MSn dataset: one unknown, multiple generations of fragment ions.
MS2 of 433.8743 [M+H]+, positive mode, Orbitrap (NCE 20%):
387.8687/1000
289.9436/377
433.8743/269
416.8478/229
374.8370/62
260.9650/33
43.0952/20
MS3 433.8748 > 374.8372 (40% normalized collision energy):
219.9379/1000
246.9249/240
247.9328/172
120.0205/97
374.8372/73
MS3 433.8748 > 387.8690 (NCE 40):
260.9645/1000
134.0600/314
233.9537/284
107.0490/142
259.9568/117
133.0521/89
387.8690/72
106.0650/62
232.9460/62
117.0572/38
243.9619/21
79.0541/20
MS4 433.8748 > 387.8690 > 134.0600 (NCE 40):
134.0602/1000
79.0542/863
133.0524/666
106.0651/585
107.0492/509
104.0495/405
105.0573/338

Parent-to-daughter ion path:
C9H10I2NO3+ -(C2H5NO)-> C7H5I2O2+
C9H10I2NO3+ -(CH2O2)-> C8H8I2NO+ -(I2)-> C8H8NO+
What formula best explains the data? C9H9I2NO3. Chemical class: Organic acids and derivatives / Carboxylic acids and derivatives. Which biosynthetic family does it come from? Amino acids and Peptides > Small peptides. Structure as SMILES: NC(Cc1cc(I)c(O)c(I)c1)C(=O)O. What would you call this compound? 3,5-Diiodo-L-tyrosine. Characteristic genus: Homo.
